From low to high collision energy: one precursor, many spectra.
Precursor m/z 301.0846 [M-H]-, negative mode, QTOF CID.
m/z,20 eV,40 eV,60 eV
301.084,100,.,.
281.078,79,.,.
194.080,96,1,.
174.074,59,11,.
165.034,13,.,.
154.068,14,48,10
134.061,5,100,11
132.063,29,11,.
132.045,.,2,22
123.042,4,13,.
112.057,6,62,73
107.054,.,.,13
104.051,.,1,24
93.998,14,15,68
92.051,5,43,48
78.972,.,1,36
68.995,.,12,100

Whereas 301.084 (C10H16F3N2O3S-) is the most intense fragment under gentle conditions, 68.995 (CF3-) prevails under harsh ones.
FRAGMENTS: 281.078 C10H15F2N2O3S-; 194.080 C8H11F3NO-; 174.074 C8H10F2NO-; 165.034 C4H9N2O3S-; 154.068 C8H9FNO-; 134.061 C8H8NO-; 132.063 C6H8F2N-; 123.042 C5H6F3-
FORMULA: C10H17F3N2O3S
SMILES: S(C)(=O)(=O)NCCC(=O)N1CCCC(C(F)(F)F)C1
